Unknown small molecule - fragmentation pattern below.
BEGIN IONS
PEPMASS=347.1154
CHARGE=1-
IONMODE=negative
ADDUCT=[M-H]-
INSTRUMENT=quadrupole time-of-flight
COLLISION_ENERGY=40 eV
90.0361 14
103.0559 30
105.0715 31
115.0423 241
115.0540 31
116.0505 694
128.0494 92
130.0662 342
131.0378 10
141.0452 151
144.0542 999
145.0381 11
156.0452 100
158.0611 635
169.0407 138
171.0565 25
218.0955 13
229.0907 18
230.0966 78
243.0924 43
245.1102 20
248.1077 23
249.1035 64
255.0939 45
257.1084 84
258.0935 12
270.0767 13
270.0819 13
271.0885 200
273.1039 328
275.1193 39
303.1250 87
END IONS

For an [M-H]- ion, the uncharged species has mass 347.1154 + 1.0073 = 348.1227 Da.
We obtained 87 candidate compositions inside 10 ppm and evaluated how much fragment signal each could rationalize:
C10H18FN8O3P +0.9 ppm, 94%
C19H16N4O3 +1.3 ppm, 97%
C16H17FN4O4 -2.0 ppm, 97%
C11H20N6O5S +3.1 ppm, 95%
C17H21N2O4P -3.5 ppm, 91%
Coverage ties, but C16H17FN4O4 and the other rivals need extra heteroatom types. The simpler C19H16N4O3 is right (+1.3 ppm; RDBE 14).
Fragment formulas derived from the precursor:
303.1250 C18H15N4O-, loss of carbon dioxide (CO2)
158.0611 C10H8NO-, loss of C9H7N3O2
156.0452 C10H6NO-, loss of C9H9N3O2
130.0662 C9H8N-, loss of C10H7N3O3
128.0494 C9H6N-, loss of C10H9N3O3
116.0505 C8H6N-, loss of C11H9N3O3
115.0540 C9H7-, loss of C10H8N4O3
Solution: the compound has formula C19H16N4O3 and SMILES O=C(O)C1Cc2ccccc2CN1C(=O)c1ccc(-n2ccnn2)cc1.
